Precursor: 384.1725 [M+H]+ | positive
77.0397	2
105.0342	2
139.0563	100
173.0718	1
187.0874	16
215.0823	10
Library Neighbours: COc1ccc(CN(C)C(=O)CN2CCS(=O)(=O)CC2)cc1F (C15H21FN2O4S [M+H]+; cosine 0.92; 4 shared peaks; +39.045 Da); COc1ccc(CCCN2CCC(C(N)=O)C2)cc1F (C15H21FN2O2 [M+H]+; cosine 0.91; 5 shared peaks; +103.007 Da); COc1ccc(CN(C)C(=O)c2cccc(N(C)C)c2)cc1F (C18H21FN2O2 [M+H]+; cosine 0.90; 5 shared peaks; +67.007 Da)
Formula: C21H22FN3O3
Smiles: COc1ccc(CN(C)C(=O)CCCc2nc3ccccc3c(=O)[nH]2)cc1F
Instrument: Bruker timsTOF Pro 2
Collision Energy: 40 eV
Ccs: 190.4
